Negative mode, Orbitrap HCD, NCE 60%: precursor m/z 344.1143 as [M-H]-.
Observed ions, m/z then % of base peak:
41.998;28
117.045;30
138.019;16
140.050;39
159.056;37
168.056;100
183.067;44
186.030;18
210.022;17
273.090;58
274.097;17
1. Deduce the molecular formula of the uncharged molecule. C19H15N5O2
2. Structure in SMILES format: CC(=O)Nc1cccc(-c2nc(-c3cccc(-c4ccn[nH]4)c3)no2)c1
3. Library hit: N-(3-{3-[3-(1H-PYRAZOL-5-YL)PHENYL]-1,2,4-OXADIAZOL-5-YL}PHENYL)ACETAMIDE
